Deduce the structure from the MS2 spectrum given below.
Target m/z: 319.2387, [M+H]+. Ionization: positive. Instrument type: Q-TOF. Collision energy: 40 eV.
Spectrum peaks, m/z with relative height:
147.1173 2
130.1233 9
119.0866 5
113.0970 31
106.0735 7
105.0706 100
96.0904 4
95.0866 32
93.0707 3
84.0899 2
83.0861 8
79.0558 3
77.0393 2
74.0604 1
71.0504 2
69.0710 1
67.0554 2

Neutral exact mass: 318.2307
What's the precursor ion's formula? C19H31N2O2+
Top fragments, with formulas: 130.1233 C7H16NO+, 113.0970 C7H13O+, 105.0706 C8H9+, 95.0866 C7H11+, 83.0861 C6H11+
Give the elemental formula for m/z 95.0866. C7H11+
Precursor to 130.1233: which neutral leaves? C12H15NO
What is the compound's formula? C19H30N2O2
Compute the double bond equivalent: 6
Which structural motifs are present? urea; benzene ring
Give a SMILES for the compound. CCC1CC(NC(=O)NCc2ccccc2CC(C)C)CCO1
Which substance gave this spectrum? 3-(2-ethyloxan-4-yl)-1-{[2-(2-methylpropyl)phenyl]methyl}urea
